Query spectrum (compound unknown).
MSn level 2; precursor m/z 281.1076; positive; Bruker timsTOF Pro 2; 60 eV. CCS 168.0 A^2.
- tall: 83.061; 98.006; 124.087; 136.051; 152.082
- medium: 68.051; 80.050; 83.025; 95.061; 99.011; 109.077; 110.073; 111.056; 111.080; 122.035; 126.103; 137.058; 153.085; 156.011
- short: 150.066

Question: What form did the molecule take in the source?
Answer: [M+H]+
Question: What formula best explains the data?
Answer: C12H16N4O2S
Question: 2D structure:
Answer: COCc1nc(C(=O)Nc2c(C)c(C)nn2C)cs1
